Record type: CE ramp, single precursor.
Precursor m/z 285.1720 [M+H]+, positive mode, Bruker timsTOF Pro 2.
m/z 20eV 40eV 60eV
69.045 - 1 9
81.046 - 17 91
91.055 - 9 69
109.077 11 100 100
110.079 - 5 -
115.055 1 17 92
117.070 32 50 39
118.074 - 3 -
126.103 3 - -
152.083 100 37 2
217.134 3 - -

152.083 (C7H10N3O+) dominates at low energy and 109.077 (C6H9N2+) at high energy.
FRAGMENTS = 152.083 C7H10N3O+; 117.070 C9H9+; 115.055 C9H7+; 109.077 C6H9N2+; 91.055 C7H7+; 81.046 C4H5N2+
FORMULA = C16H20N4O
NAME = 2-phenyl-N-[3-(1H-pyrazol-1-yl)propyl]azetidine-1-carboxamide
SMILES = O=C(NCCCn1cccn1)N1CCC1c1ccccc1
